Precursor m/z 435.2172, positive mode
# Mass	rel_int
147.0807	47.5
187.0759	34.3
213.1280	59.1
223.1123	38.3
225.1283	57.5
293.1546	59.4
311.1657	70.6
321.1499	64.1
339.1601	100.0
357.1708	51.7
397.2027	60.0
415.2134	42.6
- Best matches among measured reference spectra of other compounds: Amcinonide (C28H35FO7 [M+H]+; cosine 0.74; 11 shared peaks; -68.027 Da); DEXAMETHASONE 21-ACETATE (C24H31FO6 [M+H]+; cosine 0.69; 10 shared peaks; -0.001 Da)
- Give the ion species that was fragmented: [M+H]+
- Neutral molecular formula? C24H31FO6
- Classification: Hydroxysteroids
- Annotation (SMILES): CC1(C)OC2CC3C4CCC5=CC(=O)C=CC5(C)C4(F)C(O)CC3(C)C2(C(=O)CO)O1
- Library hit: Triamcinolone acetonide
- MS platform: Orbitrap ID-X
- CE: 15% (normalized)
